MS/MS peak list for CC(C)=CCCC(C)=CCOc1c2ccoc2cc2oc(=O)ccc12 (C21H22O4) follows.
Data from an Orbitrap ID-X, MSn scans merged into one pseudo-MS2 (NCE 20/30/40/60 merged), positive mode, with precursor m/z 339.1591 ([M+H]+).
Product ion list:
LARGE, >30%	91.0542, 147.0440, 203.0339 [C11H7O4+]
MEDIUM, 5-30%	65.0385 [C5H5+], 77.0385 [C6H5+], 95.0491 [C6H7O+], 119.0491, 131.0491, 159.0441 [C10H7O2+]
SMALL, <5%	51.0230 [C4H3+], 81.0696 [C6H9+], 103.0542
